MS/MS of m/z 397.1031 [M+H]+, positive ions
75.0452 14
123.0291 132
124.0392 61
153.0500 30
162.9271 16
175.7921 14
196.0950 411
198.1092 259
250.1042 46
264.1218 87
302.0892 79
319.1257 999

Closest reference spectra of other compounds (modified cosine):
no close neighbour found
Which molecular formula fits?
C18H18F2N2O4S
How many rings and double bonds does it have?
10
Top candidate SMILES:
COCC(NS(=O)(=O)c1ccc2c(c1)C(=O)NCC2)c1ccc(F)c(F)c1
Instrument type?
Bruker timsTOF Pro 2
CE:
40 eV
Collision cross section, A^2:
200.2
